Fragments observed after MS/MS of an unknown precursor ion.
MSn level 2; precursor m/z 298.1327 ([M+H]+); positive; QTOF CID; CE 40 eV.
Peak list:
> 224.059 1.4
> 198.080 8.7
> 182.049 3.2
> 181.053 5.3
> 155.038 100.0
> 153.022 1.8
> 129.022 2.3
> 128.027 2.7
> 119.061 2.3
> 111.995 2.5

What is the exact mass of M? 297.1244
Annotated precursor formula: C14H21ClN3O2+
m/z 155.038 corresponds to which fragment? C7H8ClN2+
The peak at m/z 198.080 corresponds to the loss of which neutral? C5H8O2
What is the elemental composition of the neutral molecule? C14H20ClN3O2
Which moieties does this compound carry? amide; alcohol; aniline nitrogen; pyridine; piperazine; aryl chloride
SMILES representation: CC(C)C(O)C(=O)N1CCN(c2ncccc2Cl)CC1
